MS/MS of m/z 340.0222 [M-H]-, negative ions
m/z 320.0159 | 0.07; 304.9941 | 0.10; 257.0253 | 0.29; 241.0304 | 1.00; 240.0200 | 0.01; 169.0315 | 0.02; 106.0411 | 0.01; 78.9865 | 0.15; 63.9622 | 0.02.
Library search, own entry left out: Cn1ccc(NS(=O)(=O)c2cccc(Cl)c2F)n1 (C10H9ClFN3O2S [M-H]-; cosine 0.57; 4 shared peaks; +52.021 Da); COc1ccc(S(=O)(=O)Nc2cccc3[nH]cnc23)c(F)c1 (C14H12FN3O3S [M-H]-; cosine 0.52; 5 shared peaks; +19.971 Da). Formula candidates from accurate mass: C16H8F5NS (-0.8 ppm), C15H13ClFNO3S (+1.8 ppm), C13H9F2N3O4S (+3.8 ppm); 114 CHNOPSFCl formulas within 10 ppm. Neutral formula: C15H13ClFNO3S. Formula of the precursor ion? C15H12ClFNO3S-. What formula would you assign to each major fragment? 320.0159 C15H11ClNO3S-; 304.9941 C14H8ClNO3S-; 78.9865 CH3O2S-. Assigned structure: Cc1ccc(S(C)(=O)=O)cc1C(=O)Nc1cccc(Cl)c1F. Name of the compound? N-(3-chloro-2-fluorophenyl)-5-methanesulfonyl-2-methylbenzamide. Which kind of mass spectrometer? Bruker timsTOF Pro 2. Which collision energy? 40 eV. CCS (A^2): 177.0.
